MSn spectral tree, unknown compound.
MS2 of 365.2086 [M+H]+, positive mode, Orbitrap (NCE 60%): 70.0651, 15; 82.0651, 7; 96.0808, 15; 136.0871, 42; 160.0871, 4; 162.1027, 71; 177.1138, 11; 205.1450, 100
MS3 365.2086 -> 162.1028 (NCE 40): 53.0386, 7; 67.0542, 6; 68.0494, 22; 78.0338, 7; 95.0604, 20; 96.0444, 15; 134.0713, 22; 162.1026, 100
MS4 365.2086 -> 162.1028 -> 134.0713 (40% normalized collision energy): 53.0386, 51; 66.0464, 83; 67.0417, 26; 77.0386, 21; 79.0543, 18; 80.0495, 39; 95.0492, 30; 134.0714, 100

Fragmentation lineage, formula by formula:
C20H25N6O+ -(C11H13N3O)-> C9H12N3+ -(C2H4)-> C7H8N3+
Q: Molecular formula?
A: C20H24N6O
Q: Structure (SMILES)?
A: c1ccc(-c2noc(CCN3CCCC(c4n[nH]c(C5CC5)n4)C3)n2)cc1
